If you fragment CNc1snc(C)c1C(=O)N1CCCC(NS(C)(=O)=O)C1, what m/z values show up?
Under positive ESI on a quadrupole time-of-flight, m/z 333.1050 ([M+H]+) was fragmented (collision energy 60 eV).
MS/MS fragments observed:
strong (>30%): 74.0066 82.0294 84.0815 86.0065 114.0013 128.0169 155.0277
medium (5-30%): 84.9748 100.0223 127.0873
weak (<5%): 126.0012 127.0329
Ion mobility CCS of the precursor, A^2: 166.2
